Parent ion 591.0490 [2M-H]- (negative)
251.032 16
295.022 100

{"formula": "C12H12N2O3S2", "groups": "carboxylic acid, amide, thiophene, thiazole", "smiles": "CC(C(=O)NCc1nc(C(=O)O)cs1)c1cccs1", "name": "2-{[2-(thiophen-2-yl)propanamido]methyl}-1,3-thiazole-4-carboxylic acid", "instrument": "Bruker timsTOF Pro 2", "collision_energy": "20 eV", "ccs": "229.6"}
